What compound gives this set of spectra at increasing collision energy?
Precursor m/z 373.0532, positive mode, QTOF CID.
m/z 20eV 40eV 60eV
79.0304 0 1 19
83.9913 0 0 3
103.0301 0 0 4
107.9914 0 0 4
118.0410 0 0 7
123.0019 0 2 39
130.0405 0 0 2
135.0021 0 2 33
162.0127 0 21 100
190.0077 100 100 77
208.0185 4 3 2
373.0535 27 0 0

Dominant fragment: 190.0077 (C8H4N3OS+) at low energy, 162.0127 (C7H4N3S+) at high energy.
{"adduct": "[M+H]+", "fragments": "190.0077 C8H4N3OS+, 162.0127 C7H4N3S+, 123.0019 C5H3N2S+", "formula": "C17H13ClN4O2S", "smiles": "CC1CN(C(=O)c2csc(-c3cnccn3)n2)c2cc(Cl)ccc2O1"}
